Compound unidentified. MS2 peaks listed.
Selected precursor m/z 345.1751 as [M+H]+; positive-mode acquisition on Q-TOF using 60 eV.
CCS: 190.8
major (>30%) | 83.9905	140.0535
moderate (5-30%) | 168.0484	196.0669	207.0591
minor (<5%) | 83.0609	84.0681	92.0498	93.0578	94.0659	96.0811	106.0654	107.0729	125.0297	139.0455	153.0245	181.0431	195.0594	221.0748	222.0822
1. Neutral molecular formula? C18H24N4OS
2. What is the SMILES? CC(C)(C)c1ncc(C(=O)N2CCN(Cc3ccccn3)CC2)s1
3. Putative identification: 1-(2-tert-butyl-1,3-thiazole-5-carbonyl)-4-[(pyridin-2-yl)methyl]piperazine
